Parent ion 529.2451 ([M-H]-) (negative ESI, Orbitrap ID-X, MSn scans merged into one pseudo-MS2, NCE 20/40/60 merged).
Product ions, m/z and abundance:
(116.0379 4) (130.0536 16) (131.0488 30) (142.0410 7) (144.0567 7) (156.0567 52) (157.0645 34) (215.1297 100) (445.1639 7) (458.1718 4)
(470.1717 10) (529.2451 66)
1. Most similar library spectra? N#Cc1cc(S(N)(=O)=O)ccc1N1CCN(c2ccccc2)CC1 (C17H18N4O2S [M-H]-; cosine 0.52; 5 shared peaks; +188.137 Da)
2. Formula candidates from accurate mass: C20H32F2N10O5 (-0.3 ppm), C27H35FN4O6 (-3.2 ppm), C31H30N8O (-3.5 ppm), C32H36FN2O2P (+4.8 ppm); 152 CHNOPSFCl formulas within 5 ppm
3. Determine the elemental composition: C31H30N8O
4. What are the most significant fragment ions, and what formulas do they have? 470.1717 C28H20N7O-; 445.1639 C26H19N7O-; 130.0536 C8H6N2-
5. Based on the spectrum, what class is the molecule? Diazinanes / Piperazines
6. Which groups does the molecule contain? tertiary amine; aniline nitrogen; benzene ring; piperazine; imidazole; pyrimidine
7. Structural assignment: Cc1cccc(C)c1-n1c(=O)c2cnc(Nc3ccc(N4CCN(C)CC4)cc3)nc2n2c3ccccc3nc12
8. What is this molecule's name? Lck Inhibitor
